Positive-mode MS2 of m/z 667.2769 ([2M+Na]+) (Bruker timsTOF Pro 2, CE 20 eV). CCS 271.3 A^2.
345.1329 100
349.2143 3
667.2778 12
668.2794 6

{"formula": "C18H18N4O2", "precursor_ion": "C36H36N8NaO4+", "rdbe": "12"}
